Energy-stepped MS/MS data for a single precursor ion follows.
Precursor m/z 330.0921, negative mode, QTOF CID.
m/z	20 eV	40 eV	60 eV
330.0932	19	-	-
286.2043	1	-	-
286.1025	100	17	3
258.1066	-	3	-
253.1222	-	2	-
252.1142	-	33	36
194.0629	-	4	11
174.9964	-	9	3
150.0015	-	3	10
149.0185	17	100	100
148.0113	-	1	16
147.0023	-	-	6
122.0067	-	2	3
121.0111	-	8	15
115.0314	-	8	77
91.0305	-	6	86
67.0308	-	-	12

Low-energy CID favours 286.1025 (C15H16N3OS-), whereas high-energy CID favours 149.0185 (C7H5N2S-).
1. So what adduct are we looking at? [M-H]-
2. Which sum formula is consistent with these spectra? C16H17N3O3S
3. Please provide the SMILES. O=C(O)C1C2CCCC2CN1C(=O)c1ccc(-c2cc[nH]n2)s1
4. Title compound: 2-[5-(1H-pyrazol-3-yl)thiophene-2-carbonyl]-octahydrocyclopenta[c]pyrrole-1-carboxylic acid
